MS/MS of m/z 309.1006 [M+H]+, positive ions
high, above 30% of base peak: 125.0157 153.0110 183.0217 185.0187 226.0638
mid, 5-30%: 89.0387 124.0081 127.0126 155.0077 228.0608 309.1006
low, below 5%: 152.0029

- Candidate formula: C15H17ClN2O3
- Product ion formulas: 226.0638 C11H13ClNO2+; 183.0217 C9H8ClO2+; 153.0110 C8H6ClO+; 125.0157 C7H6Cl+; 89.0387 C7H5+
- Signature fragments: 125.0157 = chlorobenzyl
- Report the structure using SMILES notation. COC(=O)c1ccc(Cl)c(CN(C)Cc2cc(C)on2)c1
- Which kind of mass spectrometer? Bruker timsTOF Pro 2
- Energy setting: 20/40/60 eV combined
- Collision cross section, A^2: 170.6
